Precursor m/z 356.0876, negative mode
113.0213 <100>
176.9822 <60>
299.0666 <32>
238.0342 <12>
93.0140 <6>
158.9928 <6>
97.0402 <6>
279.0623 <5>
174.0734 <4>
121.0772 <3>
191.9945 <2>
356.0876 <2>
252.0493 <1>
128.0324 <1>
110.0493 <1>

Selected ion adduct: [M-H]-
Theoretical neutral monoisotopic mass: 357.0959
Provide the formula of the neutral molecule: C15H17F2N3O3S
Which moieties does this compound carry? sulfonamide; benzene ring; aryl fluoride
Molecular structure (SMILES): C(c1nnc(C)o1)C1CCC(NS(=O)(=O)c2cccc(F)c2F)C1
Instrument: Bruker timsTOF Pro 2
Energy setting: 40 eV
CCS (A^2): 178.2
